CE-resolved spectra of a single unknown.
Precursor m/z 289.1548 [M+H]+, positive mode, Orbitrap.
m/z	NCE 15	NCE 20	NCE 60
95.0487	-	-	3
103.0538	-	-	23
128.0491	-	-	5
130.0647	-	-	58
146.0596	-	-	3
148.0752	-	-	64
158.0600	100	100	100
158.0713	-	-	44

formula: C16H20N2O3
class: Carboxylic acids and derivatives
smiles: CCC(C)C(NC(=O)c1ccc2c(ccn2C)c1)C(=O)O
